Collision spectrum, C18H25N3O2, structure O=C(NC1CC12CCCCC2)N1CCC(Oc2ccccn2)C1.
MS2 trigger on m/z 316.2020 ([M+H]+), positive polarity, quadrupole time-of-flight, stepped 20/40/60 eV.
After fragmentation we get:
70.0654:96 <C4H8N+>;
78.0339:141 <C5H4N+>;
96.0446:223 <C5H6NO+>;
109.1015:40 <C8H13+>;
113.0713:38 <C5H9N2O+>;
126.1282:24 <C8H16N+>;
148.0762:116 <C9H10NO+>;
191.0824:1000 <C10H11N2O2+>;
208.1090:78 <C10H14N3O2+>;
221.1655:85 <C13H21N2O+>;
316.2023:167 <C18H26N3O2+>
Collision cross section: 179.8
